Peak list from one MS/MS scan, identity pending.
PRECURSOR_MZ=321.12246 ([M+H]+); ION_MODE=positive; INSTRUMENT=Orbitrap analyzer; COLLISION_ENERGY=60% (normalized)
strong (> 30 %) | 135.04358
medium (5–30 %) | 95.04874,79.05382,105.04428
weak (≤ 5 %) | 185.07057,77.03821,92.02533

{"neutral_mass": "320.1161", "formula": "C19H16N2O3", "groups": "amide, methoxy, benzene ring, pyridine", "smiles": "C1CN(C(=O)c2ccccc2OC)c2cc3ccccc3c(=O)n21"}
